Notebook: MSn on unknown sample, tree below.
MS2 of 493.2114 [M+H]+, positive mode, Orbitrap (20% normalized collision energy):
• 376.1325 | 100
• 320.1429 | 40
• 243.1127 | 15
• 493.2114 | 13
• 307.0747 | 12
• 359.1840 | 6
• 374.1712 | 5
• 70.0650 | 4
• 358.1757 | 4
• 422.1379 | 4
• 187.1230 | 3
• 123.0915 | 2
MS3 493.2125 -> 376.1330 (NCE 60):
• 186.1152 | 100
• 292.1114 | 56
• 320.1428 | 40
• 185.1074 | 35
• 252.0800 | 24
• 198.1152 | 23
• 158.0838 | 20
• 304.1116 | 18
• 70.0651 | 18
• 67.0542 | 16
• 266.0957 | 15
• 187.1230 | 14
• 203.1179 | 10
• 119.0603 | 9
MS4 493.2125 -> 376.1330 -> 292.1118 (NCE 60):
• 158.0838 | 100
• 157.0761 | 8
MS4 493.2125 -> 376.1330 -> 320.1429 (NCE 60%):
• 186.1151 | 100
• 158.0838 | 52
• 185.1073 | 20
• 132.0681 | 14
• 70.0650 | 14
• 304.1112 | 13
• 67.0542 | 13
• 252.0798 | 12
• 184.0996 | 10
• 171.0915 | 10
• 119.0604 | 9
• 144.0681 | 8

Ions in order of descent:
C23H33N4O6S+ -(C5H11NO2)-> C18H22N3O4S+ -(C4H4O2)-> C14H18N3O2S+
C23H33N4O6S+ -(C5H11NO2)-> C18H22N3O4S+ -(C2O2)-> C16H22N3O2S+
Question: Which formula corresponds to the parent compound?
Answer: C23H32N4O6S
Question: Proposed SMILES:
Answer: O=C(CN1C(=O)C2CCCCN2c2ccc(S(=O)(=O)N3CCCC3)cc21)NCC1COCCO1
